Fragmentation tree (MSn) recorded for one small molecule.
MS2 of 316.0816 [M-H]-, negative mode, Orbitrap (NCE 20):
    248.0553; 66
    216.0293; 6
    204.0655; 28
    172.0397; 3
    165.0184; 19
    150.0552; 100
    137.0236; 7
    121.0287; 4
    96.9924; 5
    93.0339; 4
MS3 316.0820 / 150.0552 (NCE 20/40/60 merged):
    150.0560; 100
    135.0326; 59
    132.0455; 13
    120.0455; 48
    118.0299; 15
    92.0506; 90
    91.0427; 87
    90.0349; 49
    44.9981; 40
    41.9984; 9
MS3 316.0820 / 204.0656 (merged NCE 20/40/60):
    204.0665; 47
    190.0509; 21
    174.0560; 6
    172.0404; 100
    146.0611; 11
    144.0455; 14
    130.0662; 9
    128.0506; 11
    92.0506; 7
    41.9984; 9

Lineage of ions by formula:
C16H14NO6-, minus C8H6O4 gives C8H8NO2-
C16H14NO6-, minus C5H4O3 gives C11H10NO3-
Question: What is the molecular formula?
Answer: C16H15NO6
Question: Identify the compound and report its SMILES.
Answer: COC(=O)c1ccccc1NC(=O)C1C2C=CC(O2)C1C(=O)O
